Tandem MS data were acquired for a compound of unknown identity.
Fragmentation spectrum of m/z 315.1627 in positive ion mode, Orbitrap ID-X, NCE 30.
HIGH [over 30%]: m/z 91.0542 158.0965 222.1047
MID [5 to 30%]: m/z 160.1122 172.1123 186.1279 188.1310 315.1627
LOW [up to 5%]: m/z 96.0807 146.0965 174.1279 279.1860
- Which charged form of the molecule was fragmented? [M+H]+
- Anyone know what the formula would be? C19H23ClN2
- Which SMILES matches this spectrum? ClC1(CNc2ccccc2)CCN(Cc2ccccc2)CC1
